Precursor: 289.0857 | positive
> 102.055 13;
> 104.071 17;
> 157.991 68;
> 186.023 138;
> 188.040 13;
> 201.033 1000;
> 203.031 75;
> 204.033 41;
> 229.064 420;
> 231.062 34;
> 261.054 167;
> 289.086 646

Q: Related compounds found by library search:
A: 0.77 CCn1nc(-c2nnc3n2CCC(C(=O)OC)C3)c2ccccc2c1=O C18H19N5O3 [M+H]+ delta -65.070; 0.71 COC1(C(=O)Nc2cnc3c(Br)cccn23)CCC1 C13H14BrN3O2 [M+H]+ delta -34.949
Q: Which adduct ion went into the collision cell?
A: [M+H]+
Q: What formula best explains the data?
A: C11H16N2O5S
Q: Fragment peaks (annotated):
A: 261.054 C9H13N2O5S+, 229.064 C9H13N2O3S+, 201.033 C7H9N2O3S+
Q: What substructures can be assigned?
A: carboxylic acid, sulfonamide, pyridine
Q: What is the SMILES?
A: CCOc1ccc(S(=O)(=O)N(C)CCC(=O)O)cn1
Q: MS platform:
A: Bruker timsTOF Pro 2
Q: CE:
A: 20 eV
Q: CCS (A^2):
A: 160.8
